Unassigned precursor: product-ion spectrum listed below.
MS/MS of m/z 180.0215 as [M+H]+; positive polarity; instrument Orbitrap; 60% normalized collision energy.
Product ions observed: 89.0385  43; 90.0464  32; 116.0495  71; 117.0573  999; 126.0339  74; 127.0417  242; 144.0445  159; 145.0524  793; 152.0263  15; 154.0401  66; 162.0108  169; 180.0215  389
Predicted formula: C9H6ClNO
Sum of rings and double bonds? 7
Structural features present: phenol, benzene ring, pyridine, aryl chloride
Top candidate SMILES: c1ccnc2c(O)ccc(Cl)c12
What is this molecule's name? 5-CHLORO-8-HYDROXYQUINOLINE
